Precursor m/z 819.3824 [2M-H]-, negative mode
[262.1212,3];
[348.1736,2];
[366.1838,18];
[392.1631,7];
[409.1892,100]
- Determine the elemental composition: C22H26N4O4
- Can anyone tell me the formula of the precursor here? C44H51N8O8-
- Structure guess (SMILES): O1c2cc(C(C)NC(=O)NCc3ccc(CC(N)=O)cc3)ccc2NC(=O)C1CC
- Proper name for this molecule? 2-{4-[({[1-(2-ethyl-3-oxo-3,4-dihydro-2H-1,4-benzoxazin-7-yl)ethyl]carbamoyl}amino)methyl]phenyl}acetamide
- Instrument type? Bruker timsTOF Pro 2
- Which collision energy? 20/40/60 eV combined
- Collision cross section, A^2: 268.4
